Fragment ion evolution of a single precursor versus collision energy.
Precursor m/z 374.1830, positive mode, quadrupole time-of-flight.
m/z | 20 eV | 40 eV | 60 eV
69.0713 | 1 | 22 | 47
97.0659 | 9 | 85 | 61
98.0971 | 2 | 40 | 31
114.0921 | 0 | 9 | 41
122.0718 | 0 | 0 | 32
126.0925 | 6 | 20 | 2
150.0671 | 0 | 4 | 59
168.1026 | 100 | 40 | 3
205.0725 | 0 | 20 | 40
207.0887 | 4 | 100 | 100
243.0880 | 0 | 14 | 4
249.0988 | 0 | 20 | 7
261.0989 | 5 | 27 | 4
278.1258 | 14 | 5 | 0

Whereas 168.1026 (C9H14NO2+) is the most intense fragment under gentle conditions, 207.0887 (C9H11N4O2+) prevails under harsh ones.
adduct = [M+H]+
formula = C18H23N5O4
smiles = Cn1c(=O)c2cc(NC(=O)CCNC(=O)C3CCCC3)cnc2n(C)c1=O
